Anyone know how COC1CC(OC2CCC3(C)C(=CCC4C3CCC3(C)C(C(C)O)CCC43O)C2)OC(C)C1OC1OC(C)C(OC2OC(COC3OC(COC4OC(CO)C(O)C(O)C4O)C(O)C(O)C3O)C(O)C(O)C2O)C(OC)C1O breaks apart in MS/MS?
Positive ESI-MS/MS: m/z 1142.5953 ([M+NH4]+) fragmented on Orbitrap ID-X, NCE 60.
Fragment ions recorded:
MAJOR (>30%)	85.0281 [C4H5O2+], 69.0332 [C4H5O+]
MODERATE (5-30%)	97.0283 [C5H5O2+]
